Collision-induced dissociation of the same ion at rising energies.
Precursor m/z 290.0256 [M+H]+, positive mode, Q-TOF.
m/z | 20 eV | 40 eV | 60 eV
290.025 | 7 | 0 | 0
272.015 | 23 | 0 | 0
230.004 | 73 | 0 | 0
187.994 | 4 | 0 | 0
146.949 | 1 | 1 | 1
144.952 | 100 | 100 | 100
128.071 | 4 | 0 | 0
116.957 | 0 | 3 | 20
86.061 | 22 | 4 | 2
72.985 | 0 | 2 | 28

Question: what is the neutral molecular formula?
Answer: C11H12ClNO4S
Question: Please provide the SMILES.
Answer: O=C(O)CC1COCCN1C(=O)c1ccc(Cl)s1
Question: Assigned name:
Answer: 2-[4-(5-chlorothiophene-2-carbonyl)morpholin-3-yl]acetic acid
